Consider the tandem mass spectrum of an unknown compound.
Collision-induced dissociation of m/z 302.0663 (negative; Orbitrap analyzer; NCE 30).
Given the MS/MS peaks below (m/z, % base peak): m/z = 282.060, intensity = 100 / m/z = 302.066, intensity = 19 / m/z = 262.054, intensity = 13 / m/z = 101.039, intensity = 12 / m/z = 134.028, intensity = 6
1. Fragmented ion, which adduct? [M-H]-
2. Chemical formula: C13H15F2NO3S
3. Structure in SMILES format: CC1(S(=O)(=O)NC(=O)C(F)(F)Cc2ccccc2)CC1
